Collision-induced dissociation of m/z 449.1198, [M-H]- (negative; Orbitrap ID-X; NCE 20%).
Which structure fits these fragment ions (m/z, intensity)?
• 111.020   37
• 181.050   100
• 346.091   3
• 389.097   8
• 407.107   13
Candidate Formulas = C20H22N2O10 (-0.8 ppm), C27H21F3OS (+1.2 ppm), C18H27O11P (-4.5 ppm), C24H22N2O5S (+4.7 ppm); 151 CHNOPSFCl formulas within 5 ppm
Formula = C20H22N2O10
Precursor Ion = C20H21N2O10-
Class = Nucleosides, nucleotides, and analogues > Pyrimidine nucleosides
Np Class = Carbohydrates / Nucleosides / Pyrimidine nucleos(t)ides
Smiles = O=c1ccn(C2OC(CO)C(OC(=O)c3c(C)cc(O)cc3OC)C2OC(C)=O)c(=O)[nH]1
Name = kipukasin B
Reported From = Aspergillus versicolor
